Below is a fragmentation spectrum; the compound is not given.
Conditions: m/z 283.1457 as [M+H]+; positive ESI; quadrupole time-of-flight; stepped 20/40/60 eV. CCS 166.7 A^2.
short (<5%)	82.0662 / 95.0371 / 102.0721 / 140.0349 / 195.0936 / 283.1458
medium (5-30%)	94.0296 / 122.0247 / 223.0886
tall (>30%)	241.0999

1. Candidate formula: C14H19FN2O3
2. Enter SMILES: CC(C)Oc1cc(C(=O)N2CC(F)CC2CO)ccn1
